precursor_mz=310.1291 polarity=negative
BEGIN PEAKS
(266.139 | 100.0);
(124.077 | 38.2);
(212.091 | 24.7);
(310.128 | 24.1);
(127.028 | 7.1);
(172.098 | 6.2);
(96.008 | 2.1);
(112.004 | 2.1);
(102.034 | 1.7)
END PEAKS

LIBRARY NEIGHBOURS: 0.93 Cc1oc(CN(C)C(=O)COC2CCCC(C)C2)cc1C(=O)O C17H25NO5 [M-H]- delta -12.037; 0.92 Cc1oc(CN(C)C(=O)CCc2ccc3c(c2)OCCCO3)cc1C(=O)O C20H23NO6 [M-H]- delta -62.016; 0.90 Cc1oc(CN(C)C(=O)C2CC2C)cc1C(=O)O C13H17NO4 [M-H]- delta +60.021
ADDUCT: [M-H]-
CANDIDATE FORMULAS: C9H22FN7S2 (+0.5 ppm), C15H21NO6 (-1.6 ppm), C16H19F2NO3 (+9.9 ppm); 26 CHNOPSFCl formulas within 10 ppm
FORMULA: C15H21NO6
FRAGMENTS: 266.139 C14H20NO4-; 212.091 C10H14NO4-; 172.098 C8H14NO3-; 127.028 C5H5NO3-; 124.077 C7H10NO-
SMILES: Cc1oc(CN(C)C(=O)COCC2CCCO2)cc1C(=O)O
INSTRUMENT: Bruker timsTOF Pro 2
COLLISION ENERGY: 20/40/60 eV combined
CCS: 176.6
